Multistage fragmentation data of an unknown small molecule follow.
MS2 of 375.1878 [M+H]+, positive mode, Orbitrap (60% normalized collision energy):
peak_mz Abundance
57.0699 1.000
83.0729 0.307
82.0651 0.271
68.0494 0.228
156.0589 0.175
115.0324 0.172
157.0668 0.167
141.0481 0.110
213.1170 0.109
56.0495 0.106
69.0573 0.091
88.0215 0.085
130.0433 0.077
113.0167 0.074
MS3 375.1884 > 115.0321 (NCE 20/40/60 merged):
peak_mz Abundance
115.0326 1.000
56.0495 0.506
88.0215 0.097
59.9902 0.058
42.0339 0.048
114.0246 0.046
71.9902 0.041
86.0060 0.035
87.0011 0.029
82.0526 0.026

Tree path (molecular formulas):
C16H31N4O2S2+ -(C12H24N2O2S)-> C4H7N2S+
Identify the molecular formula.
C16H30N4O2S2
Can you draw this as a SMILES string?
CCc1nsc(N2CCCN(S(=O)(=O)CCCC(C)(C)C)CC2)n1
